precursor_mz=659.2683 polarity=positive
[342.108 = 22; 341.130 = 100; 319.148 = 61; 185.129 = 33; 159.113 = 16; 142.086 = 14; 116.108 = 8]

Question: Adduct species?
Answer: [2M+Na]+
Question: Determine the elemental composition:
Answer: C17H22N2O2S
Question: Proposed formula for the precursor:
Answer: C34H44N4NaO4S2+
Question: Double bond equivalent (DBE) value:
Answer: 8
Question: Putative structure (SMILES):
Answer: C1CCN(C(=O)NC(C)c2csc3ccccc23)CC1CO
Question: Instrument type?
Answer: Bruker timsTOF Pro 2
Question: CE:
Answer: 40 eV
Question: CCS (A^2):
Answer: 244.9
